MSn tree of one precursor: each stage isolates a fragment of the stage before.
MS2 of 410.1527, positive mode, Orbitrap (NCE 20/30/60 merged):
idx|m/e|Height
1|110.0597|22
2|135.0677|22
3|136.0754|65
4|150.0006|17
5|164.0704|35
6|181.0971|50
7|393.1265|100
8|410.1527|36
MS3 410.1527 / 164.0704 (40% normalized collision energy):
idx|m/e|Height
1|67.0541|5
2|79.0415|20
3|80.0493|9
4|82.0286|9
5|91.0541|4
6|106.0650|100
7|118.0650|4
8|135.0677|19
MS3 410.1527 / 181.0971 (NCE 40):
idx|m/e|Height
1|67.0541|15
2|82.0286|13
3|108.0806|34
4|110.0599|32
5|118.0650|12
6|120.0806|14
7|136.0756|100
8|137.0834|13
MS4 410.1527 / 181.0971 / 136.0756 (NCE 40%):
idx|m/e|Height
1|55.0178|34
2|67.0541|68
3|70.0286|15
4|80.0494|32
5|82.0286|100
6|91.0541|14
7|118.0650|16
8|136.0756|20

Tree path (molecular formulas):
C22H24N3O3S+, minus C13H14N2OS gives C9H10NO2+
C22H24N3O3S+, minus C13H11NOS gives C9H13N2O2+, minus CH3NO gives C8H10NO+
1. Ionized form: [M+H]+
2. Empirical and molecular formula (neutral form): C22H23N3O3S
3. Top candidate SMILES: c1ccc(Sc2ccccc2N2C(=O)CC(N3CCC(C(N)=O)CC3)C2=O)cc1
4. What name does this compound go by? 1-{2,5-dioxo-1-[2-(phenylsulfanyl)phenyl]pyrrolidin-3-yl}piperidine-4-carboxamide
